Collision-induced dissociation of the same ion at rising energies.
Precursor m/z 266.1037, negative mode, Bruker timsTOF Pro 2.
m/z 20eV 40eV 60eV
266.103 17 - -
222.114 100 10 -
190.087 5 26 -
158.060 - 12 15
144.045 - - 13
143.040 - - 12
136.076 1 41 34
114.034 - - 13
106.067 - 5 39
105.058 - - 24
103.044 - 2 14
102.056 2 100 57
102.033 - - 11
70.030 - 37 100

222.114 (C12H16NO3-) rules the low-energy spectrum, and 70.030 (C3H4NO-) rules the high-energy one.
1. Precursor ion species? [M-H]-
2. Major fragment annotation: 222.114 C12H16NO3-; 190.087 C11H12NO2-; 144.045 C9H6NO-; 143.040 C9H5NO-; 136.076 C8H10NO-; 114.034 C8H4N-; 106.067 C7H8N-; 103.044 C7H5N-
3. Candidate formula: C13H17NO5
4. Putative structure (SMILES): COCc1cc(NC(=O)C(C)OC)cc(C(=O)O)c1
